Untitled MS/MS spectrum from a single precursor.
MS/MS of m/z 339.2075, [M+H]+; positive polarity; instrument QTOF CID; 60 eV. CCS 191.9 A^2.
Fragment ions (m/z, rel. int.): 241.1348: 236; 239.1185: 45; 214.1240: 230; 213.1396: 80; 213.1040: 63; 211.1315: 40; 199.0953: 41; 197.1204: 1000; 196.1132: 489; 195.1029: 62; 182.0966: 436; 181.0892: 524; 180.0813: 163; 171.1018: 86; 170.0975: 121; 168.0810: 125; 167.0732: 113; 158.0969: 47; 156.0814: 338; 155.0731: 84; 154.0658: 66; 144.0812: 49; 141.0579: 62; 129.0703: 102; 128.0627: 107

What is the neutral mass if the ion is [M+H]+? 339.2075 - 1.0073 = 338.2002 Da.
Q: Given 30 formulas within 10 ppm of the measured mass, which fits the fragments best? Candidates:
C21H26N2O2 +2.4 ppm, 95%
C13H30N4O4S +4.3 ppm, 75%
C14H23FN8O +6.9 ppm, 69%
C16H24F2N6 -8.4 ppm, 58%
Final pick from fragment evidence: C21H26N2O2, at +2.4 ppm, RDBE 10.
Peak-by-peak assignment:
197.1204 C14H15N+, loss of C7H12NO2
196.1132 C14H14N+, loss of C7H13NO2
182.0966 C13H12N+, loss of C8H15NO2
181.0892 C13H11N+, loss of C8H16NO2
156.0814 C11H10N+, loss of C10H17NO2
Likely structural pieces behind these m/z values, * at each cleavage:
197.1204 *c1cc(C2CC2)nc2c(C)cc(C)cc12
196.1132 *c1cc(C2CC2)nc2c(C)cc(C)cc12
156.0814 *c1cc(*)c2cc(C)cc(C)c2n1
Solution: 2-cyclopropyl-6,8-dimethyl-N-[(oxan-4-yl)methyl]quinoline-4-carboxamide (C21H26N2O2), SMILES Cc1cc(C)c2nc(C3CC3)cc(C(=O)NCC3CCOCC3)c2c1.
